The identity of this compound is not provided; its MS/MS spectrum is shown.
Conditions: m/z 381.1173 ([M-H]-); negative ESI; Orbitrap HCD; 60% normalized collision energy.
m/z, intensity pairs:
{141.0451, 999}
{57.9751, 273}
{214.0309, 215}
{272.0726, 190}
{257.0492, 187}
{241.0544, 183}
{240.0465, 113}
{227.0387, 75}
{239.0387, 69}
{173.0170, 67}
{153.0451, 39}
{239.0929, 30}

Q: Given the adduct [M-H]-, what is the neutral mass? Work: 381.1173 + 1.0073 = 382.1246 Da.
Even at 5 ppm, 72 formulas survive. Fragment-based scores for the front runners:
C15H22N6O2S2 0.0 ppm, 97%
C17H17F3N4O3 -1.8 ppm, 89%
C20H19FN4OS -4.7 ppm, 100%
Fragment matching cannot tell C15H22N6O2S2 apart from C20H19FN4OS; the correct formula is C20H19FN4OS (-4.7 ppm, RDBE 13).
Peak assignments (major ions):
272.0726 C13H12N4OS-, loss of C7H6F
257.0492 C12H9N4OS-, loss of C8H9F
241.0544 C12H9N4S-, loss of C8H9FO
239.0387 C12H7N4S-, loss of C8H11FO
227.0387 C11H7N4S-, loss of C9H11FO
Interpreted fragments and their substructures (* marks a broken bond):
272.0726 *Sc1nnc(-c2c[nH]c3ccccc23)n1CCOC
257.0492 *OCCn1c(S*)nnc1-c1c[nH]c2ccccc12
We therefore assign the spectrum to COCCn1c(SCc2ccccc2F)nnc1-c1c[nH]c2ccccc12, a compound of formula C20H19FN4OS.
